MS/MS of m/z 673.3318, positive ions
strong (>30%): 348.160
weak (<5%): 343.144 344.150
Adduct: [2M+Na]+
Formula: C17H27NO3S
Instrument: Bruker timsTOF Pro 2
Collision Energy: 40 eV
Ccs: 253.7
